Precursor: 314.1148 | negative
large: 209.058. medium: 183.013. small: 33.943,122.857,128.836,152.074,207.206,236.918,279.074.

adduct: [M-H]-
formula: C16H17N3O4
precursor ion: C16H16N3O4-
smiles: CCC(NC(=O)c1ccc(OC)nn1)(C(=O)O)c1ccccc1
instrument: Bruker timsTOF Pro 2
collision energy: 40 eV
ccs: 270.4
